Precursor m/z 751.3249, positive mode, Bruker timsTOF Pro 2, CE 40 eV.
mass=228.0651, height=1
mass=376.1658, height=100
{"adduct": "[2M+H]+", "neutral_mass": "375.1583", "formula": "C22H21N3O3", "fragments": "376.1658 C22H22N3O3+", "groups": "amide; aniline nitrogen; benzene ring; furan", "smiles": "c12cccc(NC(=O)c3ccc(C)c(NC(=O)c4ccco4)c3)c1CCN2C"}
